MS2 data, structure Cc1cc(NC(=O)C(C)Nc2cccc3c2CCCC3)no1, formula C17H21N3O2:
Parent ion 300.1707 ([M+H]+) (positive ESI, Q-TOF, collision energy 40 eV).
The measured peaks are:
major, over 30% at m/z 174.1283 [C12H16N+].
moderate, 5 to 30% at m/z 132.0810 [C9H10N+] / 144.0812 [C10H10N+] / 145.0889 [C10H11N+] / 147.1043 [C10H13N+] / 159.1046 [C11H13N+].
minor, up to 5% at m/z 99.0554 [C4H7N2O+] / 118.0654 [C8H8N+] / 119.0733 [C8H9N+] / 130.0657 [C9H8N+] / 199.1228 [C13H15N2+] / 202.1226 [C13H16NO+].
CCS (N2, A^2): 173.4
